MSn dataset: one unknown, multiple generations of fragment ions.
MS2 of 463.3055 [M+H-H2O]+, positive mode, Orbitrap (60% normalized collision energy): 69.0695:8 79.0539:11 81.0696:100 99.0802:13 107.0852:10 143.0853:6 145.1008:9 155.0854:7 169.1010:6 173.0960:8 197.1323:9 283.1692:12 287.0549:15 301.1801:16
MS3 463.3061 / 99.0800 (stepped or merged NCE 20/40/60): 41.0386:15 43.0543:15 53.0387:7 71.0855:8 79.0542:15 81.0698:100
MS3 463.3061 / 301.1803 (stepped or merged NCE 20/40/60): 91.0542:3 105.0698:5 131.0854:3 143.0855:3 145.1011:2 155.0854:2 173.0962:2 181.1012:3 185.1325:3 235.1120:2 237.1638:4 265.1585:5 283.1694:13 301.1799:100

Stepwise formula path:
C27H43O6+, minus C21H32O5 gives C6H11O+
C27H43O6+, minus C8H18O3 gives C19H25O3+
Molecular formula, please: C27H44O7. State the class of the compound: Lipids and lipid-like molecules > Steroids and steroid derivatives > Bile acids, alcohols and derivatives. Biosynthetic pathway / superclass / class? Terpenoids; Steroids. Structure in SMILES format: CC(C)(O)CCC(O)C(C)(O)C1CCC2(O)C3=CC(=O)C4CC(O)C(O)CC4(C)C3CCC12C. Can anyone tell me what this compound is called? 20-HYDROXYECDYSONE. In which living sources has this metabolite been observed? Rhaponticum carthamoides, Ajuga reptans, Rhaponticum integrifolium, among others.
